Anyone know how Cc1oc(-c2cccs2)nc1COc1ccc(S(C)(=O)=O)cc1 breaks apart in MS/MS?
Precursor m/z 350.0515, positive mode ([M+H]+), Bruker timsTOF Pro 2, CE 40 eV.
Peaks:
69.034 2%, 110.006 100%, 112.002 5%, 178.033 97%, 180.029 7%
Collision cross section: 176.1
